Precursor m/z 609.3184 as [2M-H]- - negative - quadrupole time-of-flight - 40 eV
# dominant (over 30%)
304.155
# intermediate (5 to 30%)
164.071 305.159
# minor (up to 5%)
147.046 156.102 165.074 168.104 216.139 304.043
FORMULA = C17H23NO4
SMILES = CC1CCC(CCC(=O)NC(Cc2ccccc2)C(=O)O)O1
